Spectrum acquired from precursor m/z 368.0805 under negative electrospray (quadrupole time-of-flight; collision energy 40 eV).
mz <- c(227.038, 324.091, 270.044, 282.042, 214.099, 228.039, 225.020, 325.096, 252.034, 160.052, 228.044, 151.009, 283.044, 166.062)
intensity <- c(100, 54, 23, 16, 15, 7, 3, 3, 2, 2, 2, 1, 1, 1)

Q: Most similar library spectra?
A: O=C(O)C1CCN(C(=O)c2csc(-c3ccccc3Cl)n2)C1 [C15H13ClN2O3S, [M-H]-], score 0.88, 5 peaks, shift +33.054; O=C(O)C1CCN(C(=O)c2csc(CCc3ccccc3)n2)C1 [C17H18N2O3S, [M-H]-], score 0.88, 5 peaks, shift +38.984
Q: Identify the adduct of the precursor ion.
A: [M-H]-
Q: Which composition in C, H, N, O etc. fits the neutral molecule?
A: C19H16ClN3O3
Q: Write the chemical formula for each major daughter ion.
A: 324.091 C18H15ClN3O-, 270.044 C14H9ClN3O-, 227.038 C13H8ClN2-
Q: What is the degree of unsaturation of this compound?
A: 13
Q: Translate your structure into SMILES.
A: O=C(O)C1CCN(C(=O)c2ccc3ncn(-c4ccc(Cl)cc4)c3c2)C1
